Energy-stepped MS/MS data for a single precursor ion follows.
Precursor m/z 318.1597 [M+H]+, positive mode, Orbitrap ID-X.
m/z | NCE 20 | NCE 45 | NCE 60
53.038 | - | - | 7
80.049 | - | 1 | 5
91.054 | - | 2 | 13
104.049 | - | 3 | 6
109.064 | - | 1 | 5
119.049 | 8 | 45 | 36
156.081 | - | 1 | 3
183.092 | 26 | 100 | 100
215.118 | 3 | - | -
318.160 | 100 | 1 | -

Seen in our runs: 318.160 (C20H20N3O+) tops the low-energy scan, 183.092 (C12H11N2+) tops the high-energy scan.
1. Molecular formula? C20H19N3O
2. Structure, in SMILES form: Cc1ccccc1C(=O)NCCc1cnc(-c2ccccc2)nc1
3. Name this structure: 2-methyl-N-(2-(2-phenylpyrimidin-5-yl)ethyl)benzamide
